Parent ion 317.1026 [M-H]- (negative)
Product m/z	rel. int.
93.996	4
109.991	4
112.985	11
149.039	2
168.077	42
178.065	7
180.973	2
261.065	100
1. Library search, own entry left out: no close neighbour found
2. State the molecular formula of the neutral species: C10H18N6O4S
3. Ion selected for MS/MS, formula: C10H17N6O4S-
4. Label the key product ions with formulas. 178.065 C5H12N3O2S-, 168.077 C7H10N3O2-, 93.996 CH4NO2S-
5. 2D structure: CNS(=O)(=O)N1CCN(C(=O)Cn2ncn(C)c2=O)CC1
6. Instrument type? Orbitrap ID-X
7. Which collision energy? 20% (normalized)
